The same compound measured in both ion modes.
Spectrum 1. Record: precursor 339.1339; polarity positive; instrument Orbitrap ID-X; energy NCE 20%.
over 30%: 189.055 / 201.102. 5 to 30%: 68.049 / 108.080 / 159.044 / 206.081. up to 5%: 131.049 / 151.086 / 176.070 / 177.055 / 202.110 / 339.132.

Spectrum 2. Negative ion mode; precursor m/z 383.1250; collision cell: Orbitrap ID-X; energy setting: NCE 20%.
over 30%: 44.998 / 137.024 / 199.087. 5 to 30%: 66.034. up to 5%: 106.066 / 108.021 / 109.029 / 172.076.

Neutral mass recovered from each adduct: 338.1266 from 339.1339 as [M+H]+, 338.1268 from 383.1250 as [M+HCOO]-.
Which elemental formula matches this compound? C19H18N2O4. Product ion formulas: from the [M+H]+ precursor, 206.081 C11H12NO3+; 201.102 C12H13N2O+; 189.055 C11H9O3+; 108.080 C7H10N+; 68.049 C4H6N+. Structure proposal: Cc1ccccc1NC(=O)NCC#CCOc1ccc2c(c1)OCO2.
